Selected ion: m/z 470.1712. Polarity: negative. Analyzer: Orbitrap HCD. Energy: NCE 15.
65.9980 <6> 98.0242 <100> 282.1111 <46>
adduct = [M-H]-
neutral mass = 471.1770
candidate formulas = C25H24F3N3O3 (+3.2 ppm), C21H23F2N9S (+4.2 ppm), C23H35ClNO3PS (+4.5 ppm); 125 CHNOPSFCl formulas within 5 ppm
formula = C25H24F3N3O3
class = Quinolines and derivatives / Phenylquinolines
groups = ester, ketone, methoxy, aniline nitrogen, benzene ring, pyridine, trifluoromethyl
smiles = COC(=O)C1=C(N)N(c2cccc(C(F)(F)F)c2)C2=C(C(=O)CC(C)(C)C2)C1c1cccnc1
